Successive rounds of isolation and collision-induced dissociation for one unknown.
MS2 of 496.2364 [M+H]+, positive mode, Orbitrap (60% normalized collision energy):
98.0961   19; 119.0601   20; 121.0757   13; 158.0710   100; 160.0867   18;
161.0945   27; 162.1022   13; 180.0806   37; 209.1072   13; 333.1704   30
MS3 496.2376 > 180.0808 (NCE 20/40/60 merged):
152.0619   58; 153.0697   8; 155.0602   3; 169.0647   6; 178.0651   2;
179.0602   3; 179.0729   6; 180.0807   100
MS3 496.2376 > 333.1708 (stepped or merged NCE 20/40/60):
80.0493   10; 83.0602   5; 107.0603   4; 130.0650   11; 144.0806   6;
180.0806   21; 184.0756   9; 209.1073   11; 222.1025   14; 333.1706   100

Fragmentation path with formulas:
C26H34N5O3S+ -(C6H13NO2S)-> C20H21N4O+
formula: C26H33N5O3S
name: 3-{5-[(4-METHYLPIPERIDIN-1-YL)SULFONYL]-1H-INDOL-1-YL}-1-[4-(PYRIDIN-2-YL)PIPERAZIN-1-YL]PROPAN-1-ONE
smiles: CC1CCN(S(=O)(=O)c2ccc3c(ccn3CCC(=O)N3CCN(c4ccccn4)CC3)c2)CC1
